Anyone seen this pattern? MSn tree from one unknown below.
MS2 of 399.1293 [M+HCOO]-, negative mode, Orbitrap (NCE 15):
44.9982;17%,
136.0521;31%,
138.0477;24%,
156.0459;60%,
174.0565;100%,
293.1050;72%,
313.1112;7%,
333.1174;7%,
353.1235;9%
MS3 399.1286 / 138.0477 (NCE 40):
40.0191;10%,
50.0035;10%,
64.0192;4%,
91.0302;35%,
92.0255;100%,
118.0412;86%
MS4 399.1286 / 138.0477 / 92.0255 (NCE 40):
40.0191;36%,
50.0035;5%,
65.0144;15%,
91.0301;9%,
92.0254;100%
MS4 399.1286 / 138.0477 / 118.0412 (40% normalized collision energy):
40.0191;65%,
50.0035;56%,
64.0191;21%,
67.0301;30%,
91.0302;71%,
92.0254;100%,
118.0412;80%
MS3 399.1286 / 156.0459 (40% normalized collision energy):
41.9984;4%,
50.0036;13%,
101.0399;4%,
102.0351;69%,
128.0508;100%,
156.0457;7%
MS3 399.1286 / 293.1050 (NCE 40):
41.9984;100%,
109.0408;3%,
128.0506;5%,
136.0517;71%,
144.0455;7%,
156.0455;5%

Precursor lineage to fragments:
C17H18F3N4O4-, minus C11H13F2NO4 gives C6H5FN3-, minus C2H3F gives C4H2N3-
C17H18F3N4O4-, minus C11H13F2NO4 gives C6H5FN3-, minus FH gives C6H4N3-
C17H18F3N4O4-, minus C7H12F3N3O3 gives C10H6NO-
- Provide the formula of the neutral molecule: C16H17F3N4O2
- Best-matching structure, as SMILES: O=C(NCc1nccn1CC(F)(F)F)NC1c2ccccc2CC1O
